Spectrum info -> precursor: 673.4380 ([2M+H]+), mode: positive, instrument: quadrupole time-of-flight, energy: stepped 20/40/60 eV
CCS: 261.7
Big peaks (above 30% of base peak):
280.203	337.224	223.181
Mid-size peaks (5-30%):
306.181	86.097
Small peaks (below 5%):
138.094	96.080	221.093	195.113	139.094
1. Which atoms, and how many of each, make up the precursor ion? C34H57N8O6+
2. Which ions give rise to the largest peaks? 337.224 C17H29N4O3+; 306.181 C16H24N3O3+; 280.203 C15H26N3O2+; 223.181 C13H23N2O+; 86.097 C5H12N+
3. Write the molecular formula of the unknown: C17H28N4O3
4. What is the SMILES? CNC(=O)NCC(=O)N1CCC2(CC1)CC2C(=O)N1CCCCC1
5. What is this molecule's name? 3-methyl-1-{2-oxo-2-[1-(piperidine-1-carbonyl)-6-azaspiro[2.5]octan-6-yl]ethyl}urea
